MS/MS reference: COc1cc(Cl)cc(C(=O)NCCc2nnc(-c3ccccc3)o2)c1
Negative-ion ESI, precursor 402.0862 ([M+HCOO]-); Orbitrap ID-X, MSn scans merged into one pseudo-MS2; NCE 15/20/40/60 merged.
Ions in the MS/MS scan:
41.9984; 71
44.9977; 41
61.9879; 15
117.0457; 9
159.0563; 13
184.0167; 100
356.0802; 59
